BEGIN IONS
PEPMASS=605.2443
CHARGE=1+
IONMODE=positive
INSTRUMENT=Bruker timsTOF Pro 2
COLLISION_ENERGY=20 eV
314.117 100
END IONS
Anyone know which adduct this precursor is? [2M+Na]+. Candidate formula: C16H18FNO3.
